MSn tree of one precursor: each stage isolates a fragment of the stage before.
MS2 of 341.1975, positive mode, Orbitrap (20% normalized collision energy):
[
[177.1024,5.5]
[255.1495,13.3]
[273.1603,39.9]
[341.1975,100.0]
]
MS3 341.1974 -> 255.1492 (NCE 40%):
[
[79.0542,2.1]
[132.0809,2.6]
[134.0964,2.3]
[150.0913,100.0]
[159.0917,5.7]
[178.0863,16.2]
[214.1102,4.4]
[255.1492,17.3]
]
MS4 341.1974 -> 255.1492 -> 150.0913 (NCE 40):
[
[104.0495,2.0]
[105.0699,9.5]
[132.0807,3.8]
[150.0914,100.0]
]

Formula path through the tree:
C19H25N4O2+ -(C3H6N2O)-> C16H19N2O+ -(C7H7N)-> C9H12NO+
1. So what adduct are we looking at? [M+H]+
2. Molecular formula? C19H24N4O2
3. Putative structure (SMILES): O=C(NC1CC(Cn2ccnc2)CC1O)c1cc2c(cn1)CCCC2
